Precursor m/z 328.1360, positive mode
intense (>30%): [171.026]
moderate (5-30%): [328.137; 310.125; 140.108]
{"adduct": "[M+H]+", "formula": "C16H19F2NO4", "neutral_losses": "H2O (water) to 310.125", "smiles": "O=C(O)CCC1CCCCN1C(=O)c1cccc(OC(F)F)c1", "instrument": "Bruker timsTOF Pro 2", "collision_energy": "20 eV", "ccs": "170.6"}
